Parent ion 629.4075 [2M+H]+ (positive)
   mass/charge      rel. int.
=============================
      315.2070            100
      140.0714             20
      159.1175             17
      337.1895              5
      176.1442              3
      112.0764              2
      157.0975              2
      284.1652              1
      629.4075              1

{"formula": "C19H26N2O2", "fragments": "315.2070 C19H27N2O2+, 159.1175 C12H15+, 140.0714 C7H10NO2+", "smiles": "Cc1ccc(C2CCCN2C(=O)C2CCN(C)C(=O)C2)cc1C", "instrument": "Bruker timsTOF Pro 2", "collision_energy": "stepped 20/40/60 eV", "ccs": "247.2"}
